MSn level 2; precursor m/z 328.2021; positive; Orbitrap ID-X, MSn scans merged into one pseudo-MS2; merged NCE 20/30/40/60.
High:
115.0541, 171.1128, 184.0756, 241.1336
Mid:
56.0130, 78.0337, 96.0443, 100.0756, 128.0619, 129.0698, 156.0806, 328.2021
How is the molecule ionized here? [M+H]+
Give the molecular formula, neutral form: C19H25N3O2
Main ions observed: 241.1336 C15H17N2O+; 184.0756 C12H10NO+; 171.1128 C8H15N2O2+; 156.0806 C11H10N+; 100.0756 C5H10NO+
Losses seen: C4H9NO (morpholine) to 241.1336
Name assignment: 1-METHYL-N-[3-(MORPHOLIN-4-YL)PROPYL]-4-PHENYL-1H-PYRROLE-2-CARBOXAMIDE
Suggested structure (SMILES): Cn1cc(-c2ccccc2)cc1C(=O)NCCCN1CCOCC1
